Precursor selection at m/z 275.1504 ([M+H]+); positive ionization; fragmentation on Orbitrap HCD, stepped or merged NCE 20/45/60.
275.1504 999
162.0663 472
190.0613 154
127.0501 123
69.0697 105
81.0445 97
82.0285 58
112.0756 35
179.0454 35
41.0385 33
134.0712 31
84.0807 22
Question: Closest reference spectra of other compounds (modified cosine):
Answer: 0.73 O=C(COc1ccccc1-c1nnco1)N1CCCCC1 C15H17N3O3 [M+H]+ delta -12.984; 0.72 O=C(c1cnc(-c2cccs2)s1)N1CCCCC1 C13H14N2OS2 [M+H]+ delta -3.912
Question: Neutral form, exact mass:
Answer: 274.1430
Question: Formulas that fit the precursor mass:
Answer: C6H20ClFN8O (-0.5 ppm), C14H18N4O2 (+0.5 ppm), C9H21F3N4S (-2.8 ppm); 7 CHNOPSFCl formulas within 5 ppm
Question: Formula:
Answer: C14H18N4O2
Question: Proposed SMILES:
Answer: COc1ccc2nc(C)c(C(=O)N3CCCCC3)n2n1
